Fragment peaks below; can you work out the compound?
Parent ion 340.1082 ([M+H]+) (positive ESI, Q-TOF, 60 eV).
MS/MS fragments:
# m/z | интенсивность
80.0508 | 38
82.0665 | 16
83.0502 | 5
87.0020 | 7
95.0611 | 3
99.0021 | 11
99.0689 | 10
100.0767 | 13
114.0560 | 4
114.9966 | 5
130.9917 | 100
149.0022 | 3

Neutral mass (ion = [M+H]+): 340.1082 - 1.0073 = 339.1009 Da.
For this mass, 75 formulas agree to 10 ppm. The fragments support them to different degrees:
C12H15FN7O2P +0.1 ppm, 100%
C10H18FN5O5S -1.0 ppm, 100%
C13H17N5O4S +2.4 ppm, 100%
C11H22N3O5PS -2.5 ppm, 100%
C12H22ClN3O4S -3.0 ppm, 100%
Rather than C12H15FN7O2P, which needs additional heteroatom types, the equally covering C13H17N5O4S is selected (+2.4 ppm, RDBE 8).
Peak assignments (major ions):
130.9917 C3H3N2O2S+, loss of C10H15N3O2
114.9966 C3H3N2OS+, loss of C10H15N3O3
100.0767 C5H10NO+, loss of C8H8N4O3S
87.0020 C2H3N2S+, loss of C11H15N3O4
83.0502 C5H7O+, loss of C8H11N5O3S
82.0665 C5H8N+, loss of C8H10N4O4S
80.0508 C5H6N+, loss of C8H12N4O4S
Confirmed: O=S(=O)(NCC1CCC(c2nc(C3CC3)no2)O1)c1c[nH]cn1 (C13H17N5O4S).
